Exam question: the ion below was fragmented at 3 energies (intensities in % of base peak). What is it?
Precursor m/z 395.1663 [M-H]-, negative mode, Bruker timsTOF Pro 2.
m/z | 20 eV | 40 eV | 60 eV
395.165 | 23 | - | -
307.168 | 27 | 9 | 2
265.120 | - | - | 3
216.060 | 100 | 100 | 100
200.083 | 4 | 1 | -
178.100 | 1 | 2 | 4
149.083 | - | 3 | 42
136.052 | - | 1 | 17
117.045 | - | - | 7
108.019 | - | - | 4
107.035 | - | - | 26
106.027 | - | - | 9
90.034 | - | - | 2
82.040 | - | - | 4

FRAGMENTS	216.060 C11H10N3S-, 136.052 C6H6N3O-
FORMULA	C20H24N6OS
SMILES	CC(Sc1nc(C2CC2)n(-c2ccccc2)n1)C(=O)Nc1ccnn1C(C)C
